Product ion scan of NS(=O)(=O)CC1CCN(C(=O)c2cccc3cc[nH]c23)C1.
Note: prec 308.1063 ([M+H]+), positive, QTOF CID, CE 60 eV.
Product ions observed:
+++ (over 30%): m/z 116.0499
++ (5 to 30%): m/z 89.0392, 144.0449
